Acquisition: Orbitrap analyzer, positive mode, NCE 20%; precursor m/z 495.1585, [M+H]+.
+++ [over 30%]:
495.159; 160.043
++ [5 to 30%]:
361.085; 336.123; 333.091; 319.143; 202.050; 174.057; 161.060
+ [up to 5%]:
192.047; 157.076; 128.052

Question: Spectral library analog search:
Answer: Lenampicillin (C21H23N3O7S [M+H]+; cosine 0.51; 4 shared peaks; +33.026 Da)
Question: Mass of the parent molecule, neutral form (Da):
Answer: 494.1512
Question: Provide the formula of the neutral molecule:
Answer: C26H26N2O6S
Question: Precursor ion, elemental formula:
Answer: C26H27N2O6S+
Question: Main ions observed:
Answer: 361.085 C17H17N2O5S+; 336.123 C20H18NO4+; 333.091 C16H17N2O4S+; 319.143 C20H19N2O2+; 160.043 C6H10NO2S+
Question: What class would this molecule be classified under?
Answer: Amino acids, peptides, and analogues
Question: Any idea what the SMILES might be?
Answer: CC1(C)SC2C(NC(=O)C(C(=O)Oc3ccc4c(c3)CCC4)c3ccccc3)C(=O)N2C1C(=O)O
Question: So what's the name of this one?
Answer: Carindacillin
